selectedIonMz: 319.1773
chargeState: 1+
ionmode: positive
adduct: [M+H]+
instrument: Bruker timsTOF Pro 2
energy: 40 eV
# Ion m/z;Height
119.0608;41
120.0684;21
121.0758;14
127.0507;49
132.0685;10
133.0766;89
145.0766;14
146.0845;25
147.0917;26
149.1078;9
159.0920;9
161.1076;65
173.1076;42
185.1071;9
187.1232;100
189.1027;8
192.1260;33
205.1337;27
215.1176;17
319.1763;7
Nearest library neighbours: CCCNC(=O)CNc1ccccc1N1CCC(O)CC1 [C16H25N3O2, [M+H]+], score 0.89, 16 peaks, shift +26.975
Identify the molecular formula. C16H22N4O3
Which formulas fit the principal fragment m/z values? 187.1232 C12H15N2+, 173.1076 C11H13N2+, 161.1076 C10H13N2+, 133.0766 C8H9N2+, 127.0507 C5H7N2O2+
Deduced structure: C(=O)(CNc1ccccc1N1CCC(O)CC1)N1CCNC1=O
